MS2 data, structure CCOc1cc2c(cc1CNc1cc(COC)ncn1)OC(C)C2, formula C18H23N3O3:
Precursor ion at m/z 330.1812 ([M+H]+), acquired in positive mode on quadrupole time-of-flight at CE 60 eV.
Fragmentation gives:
dominant, > 30 %: 91.0548 | intermediate, 5–30 %: 77.0392, 147.0807, 119.0496, 103.0548, 117.0702, 105.0702, 79.0550, 163.0757, 121.0649, 119.0859, 115.0547
